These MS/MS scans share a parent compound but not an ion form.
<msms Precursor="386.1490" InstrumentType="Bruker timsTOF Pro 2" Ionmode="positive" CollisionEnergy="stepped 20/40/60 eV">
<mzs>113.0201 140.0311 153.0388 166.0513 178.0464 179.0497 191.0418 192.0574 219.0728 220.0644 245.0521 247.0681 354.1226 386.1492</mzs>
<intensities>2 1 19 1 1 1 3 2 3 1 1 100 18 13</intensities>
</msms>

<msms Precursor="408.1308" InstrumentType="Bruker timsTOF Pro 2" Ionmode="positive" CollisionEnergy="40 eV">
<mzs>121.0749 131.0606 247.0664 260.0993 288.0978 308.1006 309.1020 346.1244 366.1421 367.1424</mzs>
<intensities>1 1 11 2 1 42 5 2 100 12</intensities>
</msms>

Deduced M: 385.1417 from 386.1490 as [M+H]+, 385.1416 from 408.1308 as [M+Na]+.
1. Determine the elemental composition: C18H19F4N3O2
2. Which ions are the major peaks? from the [M+Na]+ precursor, 366.1421 C18H19F3N3O2+, 308.1006 C15H13F3N3O+
3. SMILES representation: COCCN(CC(F)F)C(=O)c1nn(-c2ccc(F)c(F)c2)c2c1CCC2
